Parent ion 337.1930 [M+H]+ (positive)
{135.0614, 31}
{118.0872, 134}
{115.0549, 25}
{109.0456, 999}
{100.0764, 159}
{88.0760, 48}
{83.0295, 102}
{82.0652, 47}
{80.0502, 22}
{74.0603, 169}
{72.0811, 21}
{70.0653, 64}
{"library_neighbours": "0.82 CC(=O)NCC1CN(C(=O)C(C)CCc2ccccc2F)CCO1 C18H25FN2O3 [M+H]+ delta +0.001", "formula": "C18H25FN2O3", "precursor_ion": "C18H26FN2O3+", "fragments": "135.0614 C9H8F+; 118.0872 C5H12NO2+; 109.0456 C7H6F+; 100.0764 C5H10NO+; 88.0760 C4H10NO+; 82.0652 C5H8N+; 74.0603 C3H8NO+; 70.0653 C4H8N+", "diagnostic_ions": "109.0456 = fluorobenzyl, 100.0764 = methylene-morpholinium", "smiles": "O=C(NCC1(c2ccc(F)cc2)CCCC1)N1CCOC(CO)C1", "name": "N-{[1-(4-fluorophenyl)cyclopentyl]methyl}-2-(hydroxymethyl)morpholine-4-carboxamide", "instrument": "Bruker timsTOF Pro 2", "collision_energy": "60 eV", "ccs": "173.3"}
